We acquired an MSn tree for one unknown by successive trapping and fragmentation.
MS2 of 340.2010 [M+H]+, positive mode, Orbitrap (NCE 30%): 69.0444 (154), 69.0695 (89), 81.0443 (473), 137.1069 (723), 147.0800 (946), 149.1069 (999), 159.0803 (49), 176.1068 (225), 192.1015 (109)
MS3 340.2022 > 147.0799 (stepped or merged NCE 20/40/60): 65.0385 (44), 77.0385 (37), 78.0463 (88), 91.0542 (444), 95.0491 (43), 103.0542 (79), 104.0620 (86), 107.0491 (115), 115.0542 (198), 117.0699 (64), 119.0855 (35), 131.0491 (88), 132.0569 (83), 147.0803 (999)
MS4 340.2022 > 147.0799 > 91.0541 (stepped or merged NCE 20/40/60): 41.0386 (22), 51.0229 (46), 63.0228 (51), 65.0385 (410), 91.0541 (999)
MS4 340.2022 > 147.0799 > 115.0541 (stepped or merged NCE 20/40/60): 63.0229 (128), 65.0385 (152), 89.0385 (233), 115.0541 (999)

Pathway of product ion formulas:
C20H26N3O2+ -(C10H15N3O)-> C10H11O+ -(C3H4O)-> C7H7+
C20H26N3O2+ -(C10H15N3O)-> C10H11O+ -(CH4O)-> C9H7+
Assigned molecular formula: C20H25N3O2. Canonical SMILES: COc1cccc2c1C(C(=O)NCc1cnn(CC3CCC3)c1)CC2. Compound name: N-{[1-(cyclobutylmethyl)-1H-pyrazol-4-yl]methyl}-7-methoxy-2,3-dihydro-1H-indene-1-carboxamide.
